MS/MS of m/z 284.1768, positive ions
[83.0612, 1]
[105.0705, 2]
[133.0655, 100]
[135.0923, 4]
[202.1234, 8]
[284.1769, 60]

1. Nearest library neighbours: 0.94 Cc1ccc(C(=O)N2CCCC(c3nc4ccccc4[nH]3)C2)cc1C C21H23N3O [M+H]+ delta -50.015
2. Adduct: [M+H]+
3. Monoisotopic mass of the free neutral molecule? 283.1685
4. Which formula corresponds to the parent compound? C17H21N3O
5. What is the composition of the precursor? C17H22N3O+
6. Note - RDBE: 9
7. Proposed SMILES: Cc1cc(C)cc(C(=O)N2CCCC2c2ccnn2C)c1
8. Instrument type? Bruker timsTOF Pro 2
9. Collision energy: 20 eV
